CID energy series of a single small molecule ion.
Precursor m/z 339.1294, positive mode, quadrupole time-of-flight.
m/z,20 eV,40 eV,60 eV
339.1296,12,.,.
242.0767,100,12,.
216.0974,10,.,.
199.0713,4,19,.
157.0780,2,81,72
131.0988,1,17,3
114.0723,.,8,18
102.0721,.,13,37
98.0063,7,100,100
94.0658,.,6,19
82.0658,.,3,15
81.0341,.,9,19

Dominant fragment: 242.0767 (C10H13FN3OS+) at low energy, 98.0063 (C4H4NS+) at high energy.
Which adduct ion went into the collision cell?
[M+H]+
Exercise: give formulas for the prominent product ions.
242.0767 C10H13FN3OS+, 216.0974 C9H15FN3S+, 199.0713 C9H12FN2S+, 157.0780 C7H10FN2O+, 131.0988 C6H12FN2+, 114.0723 C6H9FN+, 102.0721 C5H9FN+, 98.0063 C4H4NS+
Which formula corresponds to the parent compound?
C15H19FN4O2S
Elucidated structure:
O=C(NCc1ccoc1)NCC1CC(F)CN1Cc1nccs1
